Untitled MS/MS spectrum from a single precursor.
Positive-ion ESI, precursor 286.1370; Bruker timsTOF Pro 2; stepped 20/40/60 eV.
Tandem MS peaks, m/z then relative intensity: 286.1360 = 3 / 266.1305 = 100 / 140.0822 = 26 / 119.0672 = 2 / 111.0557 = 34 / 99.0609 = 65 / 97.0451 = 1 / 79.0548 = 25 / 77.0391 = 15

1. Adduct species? [M+H]+
2. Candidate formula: C13H17F2N3O2
3. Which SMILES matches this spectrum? Cc1noc(C2CN(C(=O)C3CCCC(F)(F)C3)C2)n1
